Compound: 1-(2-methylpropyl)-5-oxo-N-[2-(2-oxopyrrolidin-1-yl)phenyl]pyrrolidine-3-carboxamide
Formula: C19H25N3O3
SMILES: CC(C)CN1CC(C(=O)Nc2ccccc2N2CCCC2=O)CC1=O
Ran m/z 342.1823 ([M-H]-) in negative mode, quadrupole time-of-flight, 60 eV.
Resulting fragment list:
Small peaks (below 5%):
256.1472 [C15H18N3O-] 158.0611 [C10H8NO-] 141.0456 [C9H5N2-] 138.0917 [C8H12NO-]
Mid-size peaks (5-30%):
173.0716 [C10H9N2O-] 143.0608 [C9H7N2-] 130.0531 126.0923 [C7H12NO-] 107.0616 [C6H7N2-]
Big peaks (above 30% of base peak):
157.0771 [C10H9N2-] 155.0619 [C10H7N2-] 145.0772 [C9H9N2-] 133.0413 [C7H5N2O-] 131.0618 [C8H7N2-] 117.0465 [C7H5N2-]
CCS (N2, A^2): 187.2
